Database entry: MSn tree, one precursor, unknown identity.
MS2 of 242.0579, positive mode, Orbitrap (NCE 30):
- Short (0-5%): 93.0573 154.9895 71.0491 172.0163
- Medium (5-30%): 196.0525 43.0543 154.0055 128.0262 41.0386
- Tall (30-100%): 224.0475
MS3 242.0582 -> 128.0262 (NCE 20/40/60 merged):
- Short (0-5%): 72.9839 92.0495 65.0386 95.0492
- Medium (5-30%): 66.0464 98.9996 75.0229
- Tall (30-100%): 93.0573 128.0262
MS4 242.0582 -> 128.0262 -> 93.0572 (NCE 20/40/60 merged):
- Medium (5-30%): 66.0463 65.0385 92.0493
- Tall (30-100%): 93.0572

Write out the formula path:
C11H13ClNO3+ -(C5H6O3)-> C6H7ClN+ -(Cl)-> C6H7N+
ADDUCT	[M+H]+
FORMULA	C11H12ClNO3
SMILES	CC(C)C(=O)Nc1ccc(Cl)c(C(=O)O)c1
